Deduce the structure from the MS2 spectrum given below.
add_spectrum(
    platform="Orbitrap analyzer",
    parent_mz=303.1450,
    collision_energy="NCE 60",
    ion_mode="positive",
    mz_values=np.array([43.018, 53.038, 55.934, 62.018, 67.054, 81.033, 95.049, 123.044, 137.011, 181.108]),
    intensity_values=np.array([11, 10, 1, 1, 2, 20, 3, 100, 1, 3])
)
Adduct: [M+H]+
Formula: C15H18N4O3
Smiles: Cc1cc(C(=O)Nc2nn(C)c3c2CC(C)C(=O)N3)c(C)o1
